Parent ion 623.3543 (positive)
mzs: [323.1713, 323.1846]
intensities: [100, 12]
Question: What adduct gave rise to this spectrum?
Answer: [2M+Na]+
Question: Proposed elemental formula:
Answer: C18H24N2O2
Question: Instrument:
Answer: Bruker timsTOF Pro 2
Question: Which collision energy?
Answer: 20/40/60 eV combined
